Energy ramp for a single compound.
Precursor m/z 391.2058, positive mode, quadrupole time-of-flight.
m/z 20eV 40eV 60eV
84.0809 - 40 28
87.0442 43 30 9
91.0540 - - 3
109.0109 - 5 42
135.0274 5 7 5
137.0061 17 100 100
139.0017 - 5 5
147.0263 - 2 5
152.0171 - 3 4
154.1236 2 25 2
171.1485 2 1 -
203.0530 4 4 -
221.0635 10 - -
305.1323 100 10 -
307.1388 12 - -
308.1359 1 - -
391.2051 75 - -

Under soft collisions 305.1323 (C16H21N2O2S+) leads; under hard collisions 137.0061 (C7H5OS+) leads.
{"adduct": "[M+H]+", "formula": "C21H30N2O3S", "smiles": "C1CN(C(=O)C(C)C)CCC1NC(=O)c1ccccc1SCC1CCCO1"}
